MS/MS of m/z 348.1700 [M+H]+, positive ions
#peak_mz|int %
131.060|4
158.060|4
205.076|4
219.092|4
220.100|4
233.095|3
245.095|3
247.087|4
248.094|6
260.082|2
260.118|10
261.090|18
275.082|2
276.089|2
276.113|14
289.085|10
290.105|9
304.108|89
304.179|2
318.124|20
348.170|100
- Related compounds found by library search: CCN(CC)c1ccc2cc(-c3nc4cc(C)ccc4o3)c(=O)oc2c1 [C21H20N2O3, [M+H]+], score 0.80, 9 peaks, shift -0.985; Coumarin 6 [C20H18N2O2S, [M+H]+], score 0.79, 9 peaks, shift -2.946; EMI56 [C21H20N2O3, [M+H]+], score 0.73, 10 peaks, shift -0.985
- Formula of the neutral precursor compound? C21H21N3O2
- Fragment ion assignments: 318.124 C19H16N3O2+, 304.108 C18H14N3O2+, 289.085 C17H11N3O2+, 276.113 C17H14N3O+, 260.118 C17H14N3+
- What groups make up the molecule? aniline nitrogen; benzene ring; imidazole
- Name: Coumarin 30
- Output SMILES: CCN(CC)c1ccc2cc(-c3nc4ccccc4n3C)c(=O)oc2c1
- Instrument: Orbitrap ID-X, MSn scans merged into one pseudo-MS2
- CE: merged NCE 20/40/60
